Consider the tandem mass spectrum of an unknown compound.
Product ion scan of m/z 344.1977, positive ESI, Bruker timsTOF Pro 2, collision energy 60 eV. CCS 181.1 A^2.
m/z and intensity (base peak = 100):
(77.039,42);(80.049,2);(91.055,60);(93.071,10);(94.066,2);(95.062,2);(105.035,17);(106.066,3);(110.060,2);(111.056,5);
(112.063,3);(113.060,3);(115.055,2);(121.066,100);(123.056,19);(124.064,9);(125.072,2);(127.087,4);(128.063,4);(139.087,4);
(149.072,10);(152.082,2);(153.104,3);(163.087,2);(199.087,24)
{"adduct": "[M+H]+", "formula": "C19H25N3O3", "groups": "amide; methoxy; benzene ring; pyrrolidine; pyrazole", "smiles": "COc1c(C2CCCN2C(=O)C(OC)c2ccccc2)c(C)nn1C"}
